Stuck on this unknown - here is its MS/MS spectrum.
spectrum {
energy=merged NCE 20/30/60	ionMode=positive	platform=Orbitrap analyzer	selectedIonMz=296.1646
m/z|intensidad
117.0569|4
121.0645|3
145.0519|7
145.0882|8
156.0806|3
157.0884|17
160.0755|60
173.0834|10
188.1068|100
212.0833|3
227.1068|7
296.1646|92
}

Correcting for [M+H-H2O]+, the parent compound comes out at 296.1646 + 17.0033 = 313.1679 Da.
14 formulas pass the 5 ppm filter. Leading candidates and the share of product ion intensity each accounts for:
C19H23NO3 +0.3 ppm, 100%
C9H21F2N7O3 +1.6 ppm, 97%
C16H24FNO4 -3.3 ppm, 94%
C13H24N5O2P +3.6 ppm, 96%
Selected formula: C19H23NO3 (error +0.3 ppm, RDBE 9).
Subformula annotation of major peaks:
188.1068 C12H14NO+, loss of C7H8O
173.0834 C11H11NO+, loss of C8H11O
160.0755 C10H10NO+, loss of C9H12O
157.0884 C11H11N+, loss of C8H11O2
145.0882 C10H11N+, loss of C9H11O2
Result: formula C19H23NO3, SMILES COc1ccc(C(O)(c2ccc(OC)cc2)C2CCCN2)cc1
